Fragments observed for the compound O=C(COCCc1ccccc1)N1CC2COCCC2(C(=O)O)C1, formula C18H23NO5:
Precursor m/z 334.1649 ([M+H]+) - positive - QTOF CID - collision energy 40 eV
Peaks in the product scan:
- > 30 %: 105.071 [C8H9+]
- 5–30 %: 77.040 [C6H5+] 79.055 [C6H7+] 103.055 [C8H7+]
- ≤ 5 %: 126.092 [C7H12NO+] 184.098 [C9H14NO3+]
